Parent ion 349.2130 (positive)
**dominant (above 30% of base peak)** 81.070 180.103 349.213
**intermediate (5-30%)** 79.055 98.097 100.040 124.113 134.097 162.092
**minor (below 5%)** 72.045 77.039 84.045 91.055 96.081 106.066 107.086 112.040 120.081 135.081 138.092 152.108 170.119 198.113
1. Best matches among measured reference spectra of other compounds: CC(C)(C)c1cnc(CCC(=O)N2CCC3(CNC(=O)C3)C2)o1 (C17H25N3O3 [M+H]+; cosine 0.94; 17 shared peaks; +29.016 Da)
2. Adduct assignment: [M+H]+
3. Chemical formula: C19H28N2O4
4. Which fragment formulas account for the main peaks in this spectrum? 180.103 C10H14NO2+; 162.092 C10H12NO+; 134.097 C9H12N+; 124.113 C8H14N+; 100.040 C4H6NO2+; 98.097 C6H12N+; 81.070 C6H9+; 79.055 C6H7+
5. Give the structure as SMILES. CC(C)(C)c1cnc(CCC(=O)N2C(C(=O)O)CC3CCCCC32)o1
6. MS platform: Bruker timsTOF Pro 2
7. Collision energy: 20/40/60 eV combined
8. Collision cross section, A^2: 189.3
